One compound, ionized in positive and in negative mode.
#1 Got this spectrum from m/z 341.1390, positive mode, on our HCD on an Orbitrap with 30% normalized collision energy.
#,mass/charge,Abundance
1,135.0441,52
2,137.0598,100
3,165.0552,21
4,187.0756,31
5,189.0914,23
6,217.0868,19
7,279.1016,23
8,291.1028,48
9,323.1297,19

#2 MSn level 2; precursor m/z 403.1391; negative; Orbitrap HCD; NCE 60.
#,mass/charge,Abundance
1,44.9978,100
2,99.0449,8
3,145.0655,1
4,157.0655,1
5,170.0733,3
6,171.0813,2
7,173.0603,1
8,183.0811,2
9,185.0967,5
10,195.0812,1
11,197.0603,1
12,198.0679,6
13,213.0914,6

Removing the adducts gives 358.1423 from 341.1390 as [M+H-H2O]+, 358.1409 from 403.1391 as [M+HCOO]-.
FORMULA	C20H22O6
FRAGMENTS	from the [M+HCOO]- precursor, 213.0914 C14H13O2-; 198.0679 C13H10O2-; 185.0967 C13H13O-; 99.0449 C5H7O2-; 44.9978 CHO2-
CLASS	Fatty acid esters
SMILES	C=C1C(=O)OC2C3C(C)=CC(=O)C3=C(C)C(OC(=O)C(C)=CC)C(O)C12
NAME	Deoxypumilin
